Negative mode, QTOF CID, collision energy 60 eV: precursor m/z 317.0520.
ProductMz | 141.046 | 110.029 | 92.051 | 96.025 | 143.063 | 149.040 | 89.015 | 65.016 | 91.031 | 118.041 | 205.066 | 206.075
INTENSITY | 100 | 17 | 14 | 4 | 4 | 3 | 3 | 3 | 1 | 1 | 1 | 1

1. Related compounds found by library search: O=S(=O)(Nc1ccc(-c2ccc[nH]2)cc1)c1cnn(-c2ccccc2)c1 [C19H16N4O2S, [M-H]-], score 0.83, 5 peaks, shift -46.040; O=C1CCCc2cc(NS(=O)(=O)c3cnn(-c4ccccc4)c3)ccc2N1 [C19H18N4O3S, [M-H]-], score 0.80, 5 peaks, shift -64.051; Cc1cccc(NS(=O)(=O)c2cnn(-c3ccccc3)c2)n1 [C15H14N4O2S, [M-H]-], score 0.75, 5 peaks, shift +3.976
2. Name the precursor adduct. [M-H]-
3. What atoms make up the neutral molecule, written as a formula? C14H11FN4O2S
4. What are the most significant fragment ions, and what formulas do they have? 141.046 C9H5N2-, 96.025 C5H3FN-, 89.015 C5HN2-
5. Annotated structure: O=S(=O)(Nc1ccncc1F)c1cnn(-c2ccccc2)c1
